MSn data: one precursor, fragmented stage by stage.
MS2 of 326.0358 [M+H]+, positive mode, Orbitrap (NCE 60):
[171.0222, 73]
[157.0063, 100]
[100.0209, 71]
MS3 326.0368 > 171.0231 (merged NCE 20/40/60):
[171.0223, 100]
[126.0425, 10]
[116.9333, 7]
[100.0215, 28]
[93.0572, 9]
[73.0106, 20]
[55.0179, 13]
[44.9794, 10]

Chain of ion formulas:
C13H13ClN3O3S+ -(C7H6ClNO)-> C6H7N2O2S+
{"formula": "C13H12ClN3O3S", "smiles": "O=C(CSCc1cc(=O)[nH]c(=O)[nH]1)Nc1ccc(Cl)cc1", "name": "N-(4-chlorophenyl)-2-{[(2,6-dioxo-1,2,3,6-tetrahydro-4-pyrimidinyl)methyl]sulfanyl}acetamide"}
